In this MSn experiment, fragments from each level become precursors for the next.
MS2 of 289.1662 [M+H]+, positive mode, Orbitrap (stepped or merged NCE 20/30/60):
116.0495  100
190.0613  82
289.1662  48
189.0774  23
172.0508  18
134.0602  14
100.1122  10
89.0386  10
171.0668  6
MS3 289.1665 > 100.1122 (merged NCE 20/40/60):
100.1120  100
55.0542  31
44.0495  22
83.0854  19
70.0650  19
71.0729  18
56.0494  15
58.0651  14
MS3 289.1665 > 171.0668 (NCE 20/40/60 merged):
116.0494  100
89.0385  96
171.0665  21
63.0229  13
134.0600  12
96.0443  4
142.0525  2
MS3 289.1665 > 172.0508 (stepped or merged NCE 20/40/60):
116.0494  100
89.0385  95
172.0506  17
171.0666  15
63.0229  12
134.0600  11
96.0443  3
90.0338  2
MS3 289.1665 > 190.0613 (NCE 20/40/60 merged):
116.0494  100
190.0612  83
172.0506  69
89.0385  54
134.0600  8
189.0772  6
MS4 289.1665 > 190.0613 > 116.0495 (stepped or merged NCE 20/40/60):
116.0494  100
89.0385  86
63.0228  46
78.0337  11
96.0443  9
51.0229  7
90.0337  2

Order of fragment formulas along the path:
C15H21N4O2+ -(C9H7N3O2)-> C6H14N+
C15H21N4O2+ -(C6H14O2)-> C9H7N4+
C15H21N4O2+ -(C6H15NO)-> C9H6N3O+
Question: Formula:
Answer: C15H20N4O2
Question: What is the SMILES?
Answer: CCC(C)C(CO)NC(=O)c1cc(-c2ccccn2)n[nH]1
